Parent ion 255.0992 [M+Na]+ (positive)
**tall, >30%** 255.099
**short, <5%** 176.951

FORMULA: C14H16O3
PRECURSOR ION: C14H16NaO3+
INSTRUMENT: Orbitrap ID-X
COLLISION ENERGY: stepped or merged NCE 20/30/60
